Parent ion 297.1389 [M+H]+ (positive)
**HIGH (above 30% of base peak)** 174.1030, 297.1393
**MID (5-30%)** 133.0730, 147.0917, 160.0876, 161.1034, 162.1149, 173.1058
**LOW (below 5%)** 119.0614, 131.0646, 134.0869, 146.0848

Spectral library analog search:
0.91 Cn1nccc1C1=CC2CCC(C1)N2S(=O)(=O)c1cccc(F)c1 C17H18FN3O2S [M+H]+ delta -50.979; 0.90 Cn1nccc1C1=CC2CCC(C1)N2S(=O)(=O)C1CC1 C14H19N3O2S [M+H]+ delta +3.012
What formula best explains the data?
C13H20N4O2S
Best-matching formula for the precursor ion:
C13H21N4O2S+
Structure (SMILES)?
CN(C)S(=O)(=O)N1C2C=C(c3ccnn3C)CC1CC2
Which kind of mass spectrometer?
Bruker timsTOF Pro 2
Which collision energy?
stepped 20/40/60 eV
Collision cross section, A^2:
166.9
